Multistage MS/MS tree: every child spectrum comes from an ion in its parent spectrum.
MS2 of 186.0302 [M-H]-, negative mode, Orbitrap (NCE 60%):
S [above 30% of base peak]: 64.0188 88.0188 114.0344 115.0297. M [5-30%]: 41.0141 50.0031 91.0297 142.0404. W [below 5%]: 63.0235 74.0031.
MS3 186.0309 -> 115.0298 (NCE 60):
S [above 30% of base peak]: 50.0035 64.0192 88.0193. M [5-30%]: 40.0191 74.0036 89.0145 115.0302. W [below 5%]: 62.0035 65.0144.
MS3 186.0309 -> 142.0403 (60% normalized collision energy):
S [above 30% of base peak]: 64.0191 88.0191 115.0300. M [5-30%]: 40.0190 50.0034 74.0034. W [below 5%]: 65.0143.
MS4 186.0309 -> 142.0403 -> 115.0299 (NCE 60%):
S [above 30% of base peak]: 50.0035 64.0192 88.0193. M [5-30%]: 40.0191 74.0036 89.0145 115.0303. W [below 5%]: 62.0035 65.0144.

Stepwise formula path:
C9H4N3O2- -(C2HNO2)-> C7H3N2-
C9H4N3O2- -(CO2)-> C8H4N3- -(CHN)-> C7H3N2-
1. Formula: C9H5N3O2
2. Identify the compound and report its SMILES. N#Cc1ccn2ncc(C(=O)O)c2c1
